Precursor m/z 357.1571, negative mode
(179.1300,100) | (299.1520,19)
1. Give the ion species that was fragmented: [M-H]-
2. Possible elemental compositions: C18H22N4O4 (+0.8 ppm), C19H23FN4S (+4.6 ppm), C12H31N4O2PS2 (+4.9 ppm), C21H24ClFN2 (+8.9 ppm); 67 CHNOPSFCl formulas within 10 ppm
3. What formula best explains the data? C18H22N4O4
4. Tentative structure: CCc1nc(C2CCN(C(=O)c3ccc(OCC(=O)O)cc3)CC2)n[nH]1
5. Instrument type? Bruker timsTOF Pro 2
6. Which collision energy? 40 eV
7. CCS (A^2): 178.0
